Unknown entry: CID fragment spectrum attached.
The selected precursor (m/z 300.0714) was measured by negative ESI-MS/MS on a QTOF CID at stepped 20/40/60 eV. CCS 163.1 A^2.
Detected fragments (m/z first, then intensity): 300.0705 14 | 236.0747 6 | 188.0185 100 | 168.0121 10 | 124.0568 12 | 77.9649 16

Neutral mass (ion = [M-H]-): 300.0714 + 1.0073 = 301.0787 Da.
Taking C13H16FNO4S from the 44 candidates at 10 ppm (+0.9 ppm error, RDBE 6).
Main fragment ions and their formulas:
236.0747 C12H14NO2S-, loss of CHFO2
188.0185 C7H7FNO2S-, loss of C6H8O2
168.0121 C7H6NO2S-, loss of C6H9FO2
77.9649 NO2S-, loss of C13H15FO2
Assigned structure C1CCC1(CC(=O)O)NS(=O)(=O)c1cc(C)ccc1F; molecular formula C13H16FNO4S.
